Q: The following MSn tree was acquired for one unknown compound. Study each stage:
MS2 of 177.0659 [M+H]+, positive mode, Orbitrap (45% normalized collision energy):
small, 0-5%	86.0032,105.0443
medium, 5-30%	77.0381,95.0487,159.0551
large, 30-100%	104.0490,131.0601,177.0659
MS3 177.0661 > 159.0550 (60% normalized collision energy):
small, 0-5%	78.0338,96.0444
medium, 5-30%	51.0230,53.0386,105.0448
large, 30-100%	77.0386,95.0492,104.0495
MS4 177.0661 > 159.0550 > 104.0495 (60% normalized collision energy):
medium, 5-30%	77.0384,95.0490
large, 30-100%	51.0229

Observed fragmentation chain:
C9H9N2O2+ -(H2O)-> C9H7N2O+ -(C2HNO)-> C7H6N+
Candidate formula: C9H8N2O2. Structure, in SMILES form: Cc1cc(C(=O)O)c2[nH]ncc2c1.
